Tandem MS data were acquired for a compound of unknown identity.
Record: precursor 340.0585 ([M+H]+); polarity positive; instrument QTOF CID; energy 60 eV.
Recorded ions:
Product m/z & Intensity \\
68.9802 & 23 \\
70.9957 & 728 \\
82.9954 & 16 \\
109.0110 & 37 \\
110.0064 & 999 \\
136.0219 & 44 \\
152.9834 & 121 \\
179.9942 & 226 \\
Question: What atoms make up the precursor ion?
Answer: C17H14N3OS2+
Question: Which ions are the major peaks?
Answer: 179.9942 C8H6NS2+
Question: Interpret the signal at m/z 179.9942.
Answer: C8H6NS2+
Question: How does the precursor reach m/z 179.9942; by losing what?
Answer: C9H8N2O
Question: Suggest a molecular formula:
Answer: C17H13N3OS2
Question: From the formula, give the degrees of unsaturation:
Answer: 13
Question: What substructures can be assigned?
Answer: benzene ring; thiophene; thiazole; pyrimidine
Question: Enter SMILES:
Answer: Cc1ccc2ncn(Cc3csc(-c4ccsc4)n3)c(=O)c2c1
